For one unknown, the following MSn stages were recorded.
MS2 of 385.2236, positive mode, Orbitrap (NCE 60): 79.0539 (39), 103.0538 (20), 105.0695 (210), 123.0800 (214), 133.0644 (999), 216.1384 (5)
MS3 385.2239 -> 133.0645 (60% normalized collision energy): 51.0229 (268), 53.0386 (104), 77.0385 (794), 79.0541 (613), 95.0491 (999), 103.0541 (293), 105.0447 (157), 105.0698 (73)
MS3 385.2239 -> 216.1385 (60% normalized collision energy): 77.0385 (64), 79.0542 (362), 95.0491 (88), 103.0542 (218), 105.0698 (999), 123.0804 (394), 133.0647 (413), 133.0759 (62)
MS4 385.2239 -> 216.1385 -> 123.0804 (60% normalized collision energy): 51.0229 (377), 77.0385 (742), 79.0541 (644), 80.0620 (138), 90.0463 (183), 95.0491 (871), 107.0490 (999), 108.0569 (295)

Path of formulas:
C21H29N4O3+ -(C12H20N4O2)-> C9H9O+
C21H29N4O3+ -(C7H11N3O2)-> C14H18NO+
- The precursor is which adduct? [M+H]+
- MolecularFormula: C21H28N4O3
- What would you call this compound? 1-(3,5-dimethylbenzoyl)-N-[1-(2-methoxyethyl)-1H-pyrazol-3-yl]piperidine-3-carboxamide
- Top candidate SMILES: COCCn1ccc(NC(=O)C2CCCN(C(=O)c3cc(C)cc(C)c3)C2)n1
